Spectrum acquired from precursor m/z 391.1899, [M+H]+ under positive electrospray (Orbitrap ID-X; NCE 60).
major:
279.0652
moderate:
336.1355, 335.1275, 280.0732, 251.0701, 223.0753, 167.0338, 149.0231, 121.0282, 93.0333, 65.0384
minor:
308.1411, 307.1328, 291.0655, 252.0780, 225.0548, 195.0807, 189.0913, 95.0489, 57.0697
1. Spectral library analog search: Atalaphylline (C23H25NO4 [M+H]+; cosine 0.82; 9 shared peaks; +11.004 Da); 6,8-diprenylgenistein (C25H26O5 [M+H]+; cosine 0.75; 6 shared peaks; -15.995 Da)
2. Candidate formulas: C25H26O4 (-1.2 ppm), C26H27FS (+2.2 ppm), C14H28F2N2O8 (+3.2 ppm); 52 CHNOPSFCl formulas within 5 ppm
3. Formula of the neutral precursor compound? C25H26O4
4. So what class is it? Phenylpropanoids and polyketides > Flavonoids
5. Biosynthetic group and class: Shikimates and Phenylpropanoids / Flavonoids
6. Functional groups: phenol, benzene ring, prenyl
7. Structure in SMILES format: CC(C)=CCc1cc(-c2cc(=O)c3cc(CC=C(C)C)c(O)cc3o2)ccc1O
8. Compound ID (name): Licoflavone B
